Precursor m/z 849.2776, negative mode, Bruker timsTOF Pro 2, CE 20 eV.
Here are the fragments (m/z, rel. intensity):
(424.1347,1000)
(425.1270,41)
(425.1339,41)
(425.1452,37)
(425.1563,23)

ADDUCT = [2M-H]-
FORMULA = C22H23N3O4S
